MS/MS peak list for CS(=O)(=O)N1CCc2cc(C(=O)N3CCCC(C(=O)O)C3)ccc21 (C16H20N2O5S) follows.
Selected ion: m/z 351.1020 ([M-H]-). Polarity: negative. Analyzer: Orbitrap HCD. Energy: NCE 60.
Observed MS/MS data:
41.9980 11 CNO-
78.9853 7 CH3O2S-
132.0447 10 C8H6NO-
145.0523 10 C9H7NO-
173.0710 100 C10H9N2O-
174.0789 9 C10H10N2O-
181.0192 5
227.1171 7 C14H15N2O-
